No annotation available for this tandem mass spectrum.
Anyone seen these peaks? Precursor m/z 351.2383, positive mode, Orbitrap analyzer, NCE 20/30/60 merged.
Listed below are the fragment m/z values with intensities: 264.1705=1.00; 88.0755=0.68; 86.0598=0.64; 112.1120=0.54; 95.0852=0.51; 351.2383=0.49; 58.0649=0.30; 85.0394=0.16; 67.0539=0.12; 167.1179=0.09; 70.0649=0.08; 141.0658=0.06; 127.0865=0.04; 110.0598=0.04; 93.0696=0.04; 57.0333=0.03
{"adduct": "[M+H]+", "formula": "C18H30N4O3", "smiles": "C1COCCN1C1(CNC(=O)Nc2c(C)noc2CC)CCCCC1"}
